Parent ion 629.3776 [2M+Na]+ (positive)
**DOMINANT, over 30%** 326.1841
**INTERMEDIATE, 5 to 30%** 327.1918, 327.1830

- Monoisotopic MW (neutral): 303.1947
- Provide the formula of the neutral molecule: C17H25N3O2
- MS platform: Bruker timsTOF Pro 2
- Which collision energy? 20/40/60 eV combined
